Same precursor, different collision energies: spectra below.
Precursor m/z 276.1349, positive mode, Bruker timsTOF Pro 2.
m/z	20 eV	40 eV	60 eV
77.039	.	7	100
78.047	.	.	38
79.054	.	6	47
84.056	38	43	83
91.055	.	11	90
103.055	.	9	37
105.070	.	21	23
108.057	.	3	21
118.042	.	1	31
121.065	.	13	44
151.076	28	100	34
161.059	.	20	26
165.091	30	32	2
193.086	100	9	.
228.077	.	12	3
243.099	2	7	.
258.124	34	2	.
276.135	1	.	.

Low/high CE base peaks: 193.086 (C11H13O3+) / 77.039 (C6H5+).
1. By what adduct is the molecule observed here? [M+H]+
2. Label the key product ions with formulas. 258.124 C14H16N3O2+, 228.077 C12H10N3O2+, 193.086 C11H13O3+, 165.091 C10H13O2+, 161.059 C10H9O2+, 151.076 C9H11O2+, 121.065 C8H9O+, 118.042 C6H4N3+
3. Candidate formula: C14H17N3O3
4. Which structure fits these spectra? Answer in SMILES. COc1cc(CCC(=O)Nc2cc[nH]n2)cc(OC)c1
